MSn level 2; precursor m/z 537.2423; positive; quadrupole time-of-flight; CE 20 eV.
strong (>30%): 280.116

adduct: [2M+Na]+
neutral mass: 257.1263
formula: C12H19NO5
fragments: 280.116 C12H19NNaO5+
